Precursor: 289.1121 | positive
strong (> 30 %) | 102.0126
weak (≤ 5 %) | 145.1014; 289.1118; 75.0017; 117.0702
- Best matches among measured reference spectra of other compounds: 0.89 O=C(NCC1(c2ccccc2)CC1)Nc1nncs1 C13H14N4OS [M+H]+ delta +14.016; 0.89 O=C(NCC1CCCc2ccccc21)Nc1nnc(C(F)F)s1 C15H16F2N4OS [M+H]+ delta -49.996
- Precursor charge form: [M+H]+
- Top-ranked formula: C14H16N4OS
- Elemental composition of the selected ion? C14H17N4OS+
- Annotate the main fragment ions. 102.0126 C2H4N3S+
- Can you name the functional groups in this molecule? urea, benzene ring
- Structure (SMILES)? O=C(NCC1CCCc2ccccc21)Nc1nncs1
- MS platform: Bruker timsTOF Pro 2
- CE: stepped 20/40/60 eV
- Collision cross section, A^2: 160.1
